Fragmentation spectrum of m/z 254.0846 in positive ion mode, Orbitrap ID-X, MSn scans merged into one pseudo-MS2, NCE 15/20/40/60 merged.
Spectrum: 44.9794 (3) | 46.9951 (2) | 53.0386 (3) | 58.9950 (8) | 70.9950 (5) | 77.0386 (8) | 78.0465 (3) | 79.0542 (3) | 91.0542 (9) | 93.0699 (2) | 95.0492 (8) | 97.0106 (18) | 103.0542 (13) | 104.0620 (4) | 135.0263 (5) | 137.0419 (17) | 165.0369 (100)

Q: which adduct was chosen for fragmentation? [M+H]+
Deduce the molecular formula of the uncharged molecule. C12H15NO3S
Write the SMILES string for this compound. CC(NC(=O)c1csc2c1CCCC2)C(=O)O
